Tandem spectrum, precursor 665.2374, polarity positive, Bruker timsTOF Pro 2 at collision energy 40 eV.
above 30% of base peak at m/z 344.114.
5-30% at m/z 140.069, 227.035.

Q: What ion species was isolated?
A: [2M+Na]+
Q: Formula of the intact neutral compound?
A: C14H16FN5O3
